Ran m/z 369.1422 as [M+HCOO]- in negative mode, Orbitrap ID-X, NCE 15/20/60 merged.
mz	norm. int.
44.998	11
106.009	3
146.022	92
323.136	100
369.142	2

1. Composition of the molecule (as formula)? C17H19F3N2O
2. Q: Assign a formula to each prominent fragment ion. 323.136 C17H18F3N2O-, 146.022 C6H3F3N-
3. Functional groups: urea; benzene ring; aryl fluoride
4. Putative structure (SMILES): O=C(Nc1ccc(F)c(F)c1F)NC12CC3CC(CC(C3)C1)C2
